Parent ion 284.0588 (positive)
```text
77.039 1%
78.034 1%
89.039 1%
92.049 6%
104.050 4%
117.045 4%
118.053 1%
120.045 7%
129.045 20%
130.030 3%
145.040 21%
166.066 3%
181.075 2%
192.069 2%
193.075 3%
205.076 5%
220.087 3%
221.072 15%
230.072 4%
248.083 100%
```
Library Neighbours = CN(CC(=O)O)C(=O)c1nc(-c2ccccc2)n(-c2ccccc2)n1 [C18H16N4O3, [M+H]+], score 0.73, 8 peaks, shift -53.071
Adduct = [M+H]+
Formula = C15H10ClN3O
Fragments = 248.083 C15H10N3O+, 230.072 C15H8N3+, 145.040 C8H5N2O+, 129.045 C8H5N2+, 104.050 C7H6N+
Smiles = O=c1[nH]c(C(Cl)=Cc2cccnc2)nc2ccccc12
Instrument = Bruker timsTOF Pro 2
Collision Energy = 40 eV
Ccs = 171.8
